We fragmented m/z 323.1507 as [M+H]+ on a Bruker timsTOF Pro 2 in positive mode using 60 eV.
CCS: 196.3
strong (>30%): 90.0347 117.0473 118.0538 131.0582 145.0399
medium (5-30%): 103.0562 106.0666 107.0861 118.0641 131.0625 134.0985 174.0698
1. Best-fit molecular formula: C18H18N4O2
2. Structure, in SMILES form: Cc1cccc(C)c1NC(=O)CNC(=O)c1ccc2[nH]ncc2c1
